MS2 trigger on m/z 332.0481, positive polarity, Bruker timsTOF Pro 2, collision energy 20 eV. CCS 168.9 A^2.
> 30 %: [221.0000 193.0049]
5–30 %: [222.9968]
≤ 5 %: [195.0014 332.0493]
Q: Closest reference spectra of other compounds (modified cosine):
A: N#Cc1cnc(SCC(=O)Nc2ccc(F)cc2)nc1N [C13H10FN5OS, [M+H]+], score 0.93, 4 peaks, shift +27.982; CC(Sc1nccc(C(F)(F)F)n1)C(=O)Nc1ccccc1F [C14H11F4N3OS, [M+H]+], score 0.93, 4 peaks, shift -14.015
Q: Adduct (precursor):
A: [M+H]+
Q: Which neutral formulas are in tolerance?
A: C13H9F4N3OS (+1.7 ppm), C12H11ClF5NO2 (+2.9 ppm), C9H15ClF5NO2S (-7.2 ppm), C14H15Cl2NO4 (+9.1 ppm); 94 CHNOPSFCl formulas within 10 ppm
Q: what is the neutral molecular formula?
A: C13H9F4N3OS
Q: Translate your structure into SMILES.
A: O=C(CSc1nccc(C(F)(F)F)n1)Nc1cccc(F)c1
